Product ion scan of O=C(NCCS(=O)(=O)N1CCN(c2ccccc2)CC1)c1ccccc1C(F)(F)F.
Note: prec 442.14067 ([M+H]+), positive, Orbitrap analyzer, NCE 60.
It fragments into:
Intense (>30%): 173.02074 [C8H4F3O+] 120.08054 [C8H10N+]
Moderate (5-30%): 150.03471 [C8H5FNO+] 130.02853 [C8H4NO+] 163.12277 [C10H15N2+] 145.02580 [C7H4F3+] 216.06293 [C10H9F3NO+]
Faint (<5%): 196.05643 [C10H8F2NO+]
